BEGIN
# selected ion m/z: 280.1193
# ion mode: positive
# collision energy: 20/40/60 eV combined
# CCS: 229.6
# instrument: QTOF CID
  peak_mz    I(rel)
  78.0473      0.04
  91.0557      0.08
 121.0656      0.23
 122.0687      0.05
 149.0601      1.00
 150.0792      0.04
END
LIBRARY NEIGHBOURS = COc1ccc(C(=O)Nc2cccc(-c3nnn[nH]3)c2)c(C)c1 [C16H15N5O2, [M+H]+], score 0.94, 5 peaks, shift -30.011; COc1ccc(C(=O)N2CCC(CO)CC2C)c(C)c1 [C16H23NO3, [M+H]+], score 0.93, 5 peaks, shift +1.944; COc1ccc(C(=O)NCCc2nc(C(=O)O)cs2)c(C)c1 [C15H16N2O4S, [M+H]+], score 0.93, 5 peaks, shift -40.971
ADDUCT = [M+H]+
CANDIDATE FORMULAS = C15H13N5O (0.0 ppm), C11H18FNO6 (+0.7 ppm), C7H15ClFN9 (-1.0 ppm), C14H17NO5 (+4.8 ppm), C14H18ClN3O (-6.5 ppm); 21 CHNOPSFCl formulas within 10 ppm
FORMULA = C14H17NO5
FRAGMENTS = 149.0601 C9H9O2+, 121.0656 C8H9O+, 91.0557 C7H7+
SMILES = COc1ccc(C(=O)N2CCOCC2C(=O)O)c(C)c1
NAME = 4-(4-methoxy-2-methylbenzoyl)morpholine-3-carboxylic acid
